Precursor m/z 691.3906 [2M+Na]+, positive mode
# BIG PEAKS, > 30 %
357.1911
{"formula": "C17H26N4O3", "precursor_ion": "C34H52N8NaO6+", "instrument": "Bruker timsTOF Pro 2", "collision_energy": "60 eV", "ccs": "274.5"}
